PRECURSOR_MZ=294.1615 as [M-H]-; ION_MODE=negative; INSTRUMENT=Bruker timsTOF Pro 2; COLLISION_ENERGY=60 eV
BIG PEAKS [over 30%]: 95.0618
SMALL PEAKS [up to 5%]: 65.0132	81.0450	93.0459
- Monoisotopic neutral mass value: 295.1685
- Which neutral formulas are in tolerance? C10H23ClFN7 (+0.1 ppm), C18H21N3O (+1.1 ppm), C10H25N5O3S (+3.3 ppm), C8H22FN9S (-5.1 ppm); 15 CHNOPSFCl formulas within 10 ppm
- Predicted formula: C18H21N3O
- Peak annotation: 95.0618 C5H7N2-
- m/z 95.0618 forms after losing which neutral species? C13H13NO
- Structure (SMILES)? Cc1cc(CC(=O)NCC2CC23CCc2ccccc23)n[nH]1
